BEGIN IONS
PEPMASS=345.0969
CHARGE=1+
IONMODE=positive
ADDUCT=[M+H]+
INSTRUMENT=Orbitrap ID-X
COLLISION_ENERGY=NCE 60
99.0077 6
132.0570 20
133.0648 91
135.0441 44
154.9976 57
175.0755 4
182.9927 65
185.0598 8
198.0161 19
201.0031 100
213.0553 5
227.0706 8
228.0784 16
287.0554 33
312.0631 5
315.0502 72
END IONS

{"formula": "C18H16O7", "smiles": "COc1ccc(-c2cc(=O)c3c(O)c(OC)c(O)c(OC)c3o2)cc1", "name": "Nevadensin"}
